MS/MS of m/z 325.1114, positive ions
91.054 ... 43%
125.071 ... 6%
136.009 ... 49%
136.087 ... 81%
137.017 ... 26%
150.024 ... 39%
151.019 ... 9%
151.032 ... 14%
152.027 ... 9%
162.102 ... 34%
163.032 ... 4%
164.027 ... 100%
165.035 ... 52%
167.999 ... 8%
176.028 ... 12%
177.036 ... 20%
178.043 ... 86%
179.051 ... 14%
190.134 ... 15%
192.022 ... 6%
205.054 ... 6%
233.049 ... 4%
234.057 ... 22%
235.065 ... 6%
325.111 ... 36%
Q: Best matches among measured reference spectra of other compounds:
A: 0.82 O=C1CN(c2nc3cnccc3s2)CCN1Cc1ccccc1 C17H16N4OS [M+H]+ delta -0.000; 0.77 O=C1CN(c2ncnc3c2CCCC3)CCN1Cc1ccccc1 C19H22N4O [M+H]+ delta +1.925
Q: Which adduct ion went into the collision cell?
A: [M+H]+
Q: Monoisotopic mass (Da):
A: 324.1045
Q: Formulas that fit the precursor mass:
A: C17H16N4OS (-1.1 ppm), C14H14F2N4O3 (+2.2 ppm), C14H17FN4O2S (-4.6 ppm), C10H18F5N2O2P (+4.7 ppm); 32 CHNOPSFCl formulas within 5 ppm
Q: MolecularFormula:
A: C17H16N4OS
Q: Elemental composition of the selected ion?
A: C17H17N4OS+
Q: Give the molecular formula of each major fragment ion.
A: 178.043 C8H8N3S+; 165.035 C7H7N3S+; 164.027 C7H6N3S+
Q: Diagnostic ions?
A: 91.054 = benzyl/tropylium
Q: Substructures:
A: lactam; benzene ring; piperazine; thiophene; pyrimidine
Q: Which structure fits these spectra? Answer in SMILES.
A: O=C1CN(c2ncnc3ccsc23)CCN1Cc1ccccc1
Q: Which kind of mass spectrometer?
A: Orbitrap ID-X
Q: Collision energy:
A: 60% (normalized)
